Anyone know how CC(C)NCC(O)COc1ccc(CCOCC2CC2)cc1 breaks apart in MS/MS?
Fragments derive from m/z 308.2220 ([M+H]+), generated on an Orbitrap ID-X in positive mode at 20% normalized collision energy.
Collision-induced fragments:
72.0803;6 [C4H10N+] | 74.0596;3 [C3H8NO+] | 98.0960;4 [C6H12N+] | 116.1065;14 [C6H14NO+] | 161.0958;2 [C11H13O+] | 177.0906;2 [C11H13O2+] | 308.2219;100 [C18H30NO3+]
